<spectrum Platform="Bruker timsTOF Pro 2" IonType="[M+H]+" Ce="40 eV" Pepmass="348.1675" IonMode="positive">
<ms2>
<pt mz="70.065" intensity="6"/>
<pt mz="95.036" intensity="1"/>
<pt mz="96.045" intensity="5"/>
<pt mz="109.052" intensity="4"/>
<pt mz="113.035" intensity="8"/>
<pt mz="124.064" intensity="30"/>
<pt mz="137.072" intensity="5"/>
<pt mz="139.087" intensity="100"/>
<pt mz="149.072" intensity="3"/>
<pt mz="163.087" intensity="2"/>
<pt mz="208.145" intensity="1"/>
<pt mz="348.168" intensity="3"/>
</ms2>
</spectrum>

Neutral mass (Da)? 347.1594. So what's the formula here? C16H21N5O4. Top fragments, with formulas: 149.072 C8H9N2O+, 139.087 C7H11N2O+, 137.072 C7H9N2O+, 113.035 C4H5N2O2+, 96.045 C5H6NO+, 70.065 C4H8N+. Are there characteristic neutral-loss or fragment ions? 70.065 = pyrrolinium (proline/pyrrolidine immonium). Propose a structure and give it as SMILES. CN(C)c1ncccc1OC1CCN(C(=O)CN2CC(=O)NC2=O)C1.
